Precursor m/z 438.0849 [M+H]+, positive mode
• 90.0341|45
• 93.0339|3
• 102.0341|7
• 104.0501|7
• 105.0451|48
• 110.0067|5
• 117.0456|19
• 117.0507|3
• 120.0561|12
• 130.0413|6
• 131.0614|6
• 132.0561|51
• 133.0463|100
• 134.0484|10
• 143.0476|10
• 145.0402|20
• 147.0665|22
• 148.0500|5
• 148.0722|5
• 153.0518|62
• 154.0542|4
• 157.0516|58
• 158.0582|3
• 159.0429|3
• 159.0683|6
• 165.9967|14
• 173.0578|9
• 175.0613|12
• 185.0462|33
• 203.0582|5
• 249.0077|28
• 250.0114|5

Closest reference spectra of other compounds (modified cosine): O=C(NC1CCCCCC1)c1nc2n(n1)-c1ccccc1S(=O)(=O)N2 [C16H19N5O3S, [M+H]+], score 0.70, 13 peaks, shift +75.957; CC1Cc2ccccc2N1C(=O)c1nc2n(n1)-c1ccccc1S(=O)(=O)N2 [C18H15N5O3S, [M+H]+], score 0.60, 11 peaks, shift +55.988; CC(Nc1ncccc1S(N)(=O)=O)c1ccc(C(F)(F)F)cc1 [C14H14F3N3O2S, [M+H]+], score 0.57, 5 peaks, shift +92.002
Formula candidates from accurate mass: C18H14F3N5O3S (+1.6 ppm), C18H20ClN5O2S2 (+6.7 ppm), C25H12FN3O4 (-8.1 ppm), C15H16ClF4N7S (-8.3 ppm), C27H16ClNO3 (-9.7 ppm); 290 CHNOPSFCl formulas within 10 ppm
Empirical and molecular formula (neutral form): C18H14F3N5O3S
2D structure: O=C(NCCc1ccc(C(F)(F)F)cc1)c1nc2n(n1)-c1ccccc1S(=O)(=O)N2
Which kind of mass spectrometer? Bruker timsTOF Pro 2
CE: 60 eV
Collision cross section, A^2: 196.8
